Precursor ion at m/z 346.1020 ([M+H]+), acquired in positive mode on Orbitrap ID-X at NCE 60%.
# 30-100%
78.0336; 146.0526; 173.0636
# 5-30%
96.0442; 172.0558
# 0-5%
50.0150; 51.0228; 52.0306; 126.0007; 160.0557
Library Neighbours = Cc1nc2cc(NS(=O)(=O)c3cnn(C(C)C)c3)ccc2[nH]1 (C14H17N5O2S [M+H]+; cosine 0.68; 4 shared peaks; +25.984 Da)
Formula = C17H16FN3O2S
Fragments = 172.0558 C11H7FN+, 160.0557 C10H7FN+, 78.0336 C5H4N+
Rdbe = 11
Class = Organoheterocyclic compounds > Pyrroles > Substituted pyrroles
Smiles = CNCc1cc(-c2ccccc2F)n(S(=O)(=O)c2cccnc2)c1
Name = Vonoprazan
